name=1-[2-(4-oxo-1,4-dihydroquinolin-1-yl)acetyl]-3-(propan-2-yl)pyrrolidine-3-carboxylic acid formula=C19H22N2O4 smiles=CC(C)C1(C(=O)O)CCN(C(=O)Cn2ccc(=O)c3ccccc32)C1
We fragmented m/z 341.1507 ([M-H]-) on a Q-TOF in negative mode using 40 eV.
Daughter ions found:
102.034, 0.06 "C7H4N-"
128.051, 0.14 "C9H6N-"
130.067, 0.03 "C9H8N-"
144.045, 0.20 "C9H6NO-"
156.103, 0.80 "C8H14NO2-"
157.053, 0.14 "C10H7NO-"
158.061, 1.00 "C10H8NO-"
184.040, 0.19 "C11H6NO2-"
Ion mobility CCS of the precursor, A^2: 182.7
